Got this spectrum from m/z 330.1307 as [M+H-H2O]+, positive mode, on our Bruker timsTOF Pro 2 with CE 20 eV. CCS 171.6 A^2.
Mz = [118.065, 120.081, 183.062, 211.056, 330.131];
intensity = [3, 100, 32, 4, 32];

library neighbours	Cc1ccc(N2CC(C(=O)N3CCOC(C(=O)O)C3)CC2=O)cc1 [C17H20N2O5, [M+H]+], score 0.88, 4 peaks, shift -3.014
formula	C19H19F2NO3
fragments	211.056 C11H9F2O2+; 183.062 C10H9F2O+; 120.081 C8H10N+
smiles	O=C(NCc1ccccc1CO)C1Cc2ccccc2OC1C(F)F
